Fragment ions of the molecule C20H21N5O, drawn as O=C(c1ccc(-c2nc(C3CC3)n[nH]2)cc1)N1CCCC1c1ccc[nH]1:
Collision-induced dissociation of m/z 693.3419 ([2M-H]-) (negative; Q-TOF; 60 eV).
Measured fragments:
**+ 0-5%** 118.0647 [C8H8N-]
**++ 5-30%** 184.0883 [C11H10N3-],227.0918 [C12H11N4O-],239.0932 [C13H11N4O-]
**+++ 30-100%** 346.1667 [C20H20N5O-]
